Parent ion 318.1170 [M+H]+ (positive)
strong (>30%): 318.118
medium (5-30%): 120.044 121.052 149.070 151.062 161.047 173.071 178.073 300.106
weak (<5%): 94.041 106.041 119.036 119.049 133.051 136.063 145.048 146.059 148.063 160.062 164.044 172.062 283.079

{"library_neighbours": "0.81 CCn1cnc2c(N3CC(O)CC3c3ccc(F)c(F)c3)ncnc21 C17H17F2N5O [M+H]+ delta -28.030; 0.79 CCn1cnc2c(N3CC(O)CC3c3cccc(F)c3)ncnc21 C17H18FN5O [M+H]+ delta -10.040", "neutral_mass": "317.1088", "formula": "C15H13F2N5O", "smiles": "OC1CC(c2cc(F)ccc2F)N(c2ncnc3nc[nH]c23)C1", "instrument": "Bruker timsTOF Pro 2", "collision_energy": "stepped 20/40/60 eV", "ccs": "167.5"}
